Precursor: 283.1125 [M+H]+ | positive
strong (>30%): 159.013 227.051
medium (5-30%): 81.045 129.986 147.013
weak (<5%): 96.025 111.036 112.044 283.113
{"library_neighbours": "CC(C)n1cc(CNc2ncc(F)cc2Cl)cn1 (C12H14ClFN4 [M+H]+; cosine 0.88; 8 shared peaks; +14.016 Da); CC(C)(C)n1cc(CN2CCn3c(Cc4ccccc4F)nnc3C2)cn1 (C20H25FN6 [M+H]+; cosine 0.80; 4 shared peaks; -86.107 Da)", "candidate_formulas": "C13H16ClFN4 (+1.7 ppm), C8H16F2N6OS (-7.8 ppm), C18H18OS (-9.3 ppm); 31 CHNOPSFCl formulas within 10 ppm", "formula": "C13H16ClFN4", "fragments": "227.051 C9H9ClFN4+, 159.013 C6H5ClFN2+, 147.013 C5H5ClFN2+, 129.986 C5H2ClFN+, 81.045 C4H5N2+", "smiles": "CC(C)(C)n1cc(CNc2ncc(F)cc2Cl)cn1", "instrument": "Bruker timsTOF Pro 2", "collision_energy": "stepped 20/40/60 eV", "ccs": "166.5"}
